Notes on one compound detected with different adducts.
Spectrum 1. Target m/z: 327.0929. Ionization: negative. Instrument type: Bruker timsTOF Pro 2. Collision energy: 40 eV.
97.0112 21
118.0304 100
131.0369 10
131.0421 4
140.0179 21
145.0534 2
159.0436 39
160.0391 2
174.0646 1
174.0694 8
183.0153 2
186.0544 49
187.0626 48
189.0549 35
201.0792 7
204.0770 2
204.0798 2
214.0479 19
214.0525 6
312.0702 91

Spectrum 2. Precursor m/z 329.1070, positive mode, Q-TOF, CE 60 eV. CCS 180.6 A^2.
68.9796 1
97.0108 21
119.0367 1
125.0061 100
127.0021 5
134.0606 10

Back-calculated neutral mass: 328.1002 from 327.0929 as [M-H]-; 328.0997 from 329.1070 as [M+H]+.
{"formula": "C16H16N4O2S", "fragments": "from the [M+H]+ precursor, 125.0061 C6H5OS+, 97.0108 C5H5S+", "name": "N-{[5-(4-methoxyphenyl)-1H-1,2,4-triazol-3-yl]methyl}-5-methylthiophene-2-carboxamide", "smiles": "COc1ccc(-c2nc(CNC(=O)c3ccc(C)s3)n[nH]2)cc1"}
